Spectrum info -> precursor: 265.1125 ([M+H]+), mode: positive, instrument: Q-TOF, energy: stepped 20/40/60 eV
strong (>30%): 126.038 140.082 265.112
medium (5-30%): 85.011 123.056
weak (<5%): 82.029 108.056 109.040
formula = C12H16N4OS
smiles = c1(OC)nc(C)cc(NCc2sc(C)nc2C)n1
